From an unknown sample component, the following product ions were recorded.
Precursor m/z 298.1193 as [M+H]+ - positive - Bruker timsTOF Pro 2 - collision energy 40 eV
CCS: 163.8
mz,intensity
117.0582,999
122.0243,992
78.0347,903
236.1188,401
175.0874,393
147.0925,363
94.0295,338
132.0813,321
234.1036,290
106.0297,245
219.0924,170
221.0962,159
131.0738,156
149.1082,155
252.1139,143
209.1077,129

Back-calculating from [M+H]+, 298.1193 - 1.0073 yields a neutral mass of 297.1120 Da.
With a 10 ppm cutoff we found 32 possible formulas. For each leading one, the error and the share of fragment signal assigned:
C13H16FN3O4 -1.6 ppm, 100%
C16H15N3O3 +2.3 ppm, 100%
C11H13F2N7O -9.9 ppm, 100%
Parsimony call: C16H15N3O3 (+2.3 ppm, RDBE 11) beats C13H16FN3O4, which covers the fragments equally but needs more heteroatom kinds.
Peak-by-peak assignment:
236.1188 C15H14N3+, loss of CH2O3
175.0874 C10H11N2O+, loss of C6H5NO2
147.0925 C9H11N2+, loss of C7H5NO3
122.0243 C6H4NO2+, loss of C10H12N2O
117.0582 C8H7N+, loss of C8H9N2O3
94.0295 C5H4NO+, loss of C11H12N2O2
78.0347 C5H4N+, loss of C11H12N2O3
Fragments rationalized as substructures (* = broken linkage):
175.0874 *C(=O)Nc1nccc(C)c1C1CC1
147.0925 *Nc1nccc(C)c1C1CC1
122.0243 *c1cccc(C(=O)O)n1
117.0582 *c1ccnc(*)c1C1CC1
The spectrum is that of 6-[(3-cyclopropyl-4-methylpyridin-2-yl)carbamoyl]pyridine-2-carboxylic acid, C16H15N3O3, SMILES Cc1ccnc(NC(=O)c2cccc(C(=O)O)n2)c1C1CC1.
